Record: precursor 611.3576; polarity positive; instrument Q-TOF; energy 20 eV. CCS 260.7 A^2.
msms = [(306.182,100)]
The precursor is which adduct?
[2M+H]+
Neutral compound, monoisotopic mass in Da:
305.1739
Formula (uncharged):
C16H23N3O3
Identify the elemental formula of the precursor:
C32H47N6O6+
Rings/DBs:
7
